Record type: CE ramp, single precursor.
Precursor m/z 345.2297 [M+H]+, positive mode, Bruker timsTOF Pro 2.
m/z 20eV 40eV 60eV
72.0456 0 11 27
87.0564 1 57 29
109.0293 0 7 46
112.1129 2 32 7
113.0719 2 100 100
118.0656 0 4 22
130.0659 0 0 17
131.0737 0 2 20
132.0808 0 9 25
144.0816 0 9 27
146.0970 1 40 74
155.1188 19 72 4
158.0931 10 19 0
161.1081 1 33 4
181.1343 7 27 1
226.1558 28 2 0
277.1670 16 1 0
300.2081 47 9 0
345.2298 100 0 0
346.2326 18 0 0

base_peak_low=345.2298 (C19H29N4O2+); base_peak_high=113.0719 (C5H9N2O+)
- Fragment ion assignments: 300.2081 C18H26N3O+, 277.1670 C14H21N4O2+, 226.1558 C11H20N3O2+, 181.1343 C10H17N2O+, 161.1081 C10H13N2+, 158.0931 C6H12N3O2+, 155.1188 C8H15N2O+, 146.0970 C10H12N+
- what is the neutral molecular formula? C19H28N4O2
- SMILES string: NC(=O)CN(CC(=O)NCCN1CCc2ccccc21)C1CCCC1
